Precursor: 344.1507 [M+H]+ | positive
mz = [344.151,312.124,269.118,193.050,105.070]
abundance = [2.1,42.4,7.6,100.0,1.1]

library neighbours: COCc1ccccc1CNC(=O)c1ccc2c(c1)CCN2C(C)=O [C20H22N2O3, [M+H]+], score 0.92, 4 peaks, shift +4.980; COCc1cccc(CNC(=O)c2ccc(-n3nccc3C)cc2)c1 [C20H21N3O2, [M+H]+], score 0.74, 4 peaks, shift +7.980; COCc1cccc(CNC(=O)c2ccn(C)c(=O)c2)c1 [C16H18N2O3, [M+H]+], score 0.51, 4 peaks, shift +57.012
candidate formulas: C9H22FN7O4S (-1.1 ppm), C19H21NO5 (+4.2 ppm), C11H24Cl2FN7 (-5.8 ppm); 50 CHNOPSFCl formulas within 10 ppm
formula: C19H21NO5
fragments: 312.124 C18H18NO4+, 269.118 C17H17O3+, 193.050 C10H9O4+
smiles: c1cccc(CNC(=O)c2cc(OC)c3c(c2)OCCO3)c1COC
instrument: Bruker timsTOF Pro 2
collision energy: 20 eV
ccs: 256.3
